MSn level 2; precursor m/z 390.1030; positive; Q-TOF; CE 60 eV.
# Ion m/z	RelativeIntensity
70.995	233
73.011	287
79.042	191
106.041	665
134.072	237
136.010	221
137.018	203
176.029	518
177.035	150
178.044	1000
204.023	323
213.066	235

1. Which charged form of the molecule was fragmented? [M+H]+
2. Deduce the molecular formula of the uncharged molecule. C20H15N5O2S
3. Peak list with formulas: 213.066 C12H9N2O2+, 204.023 C9H6N3OS+, 178.044 C8H8N3S+, 176.029 C8H6N3S+, 79.042 C5H5N+
4. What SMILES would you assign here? Cc1nc(-c2ncccn2)sc1C(=O)Nc1ccc(Oc2cccnc2)cc1
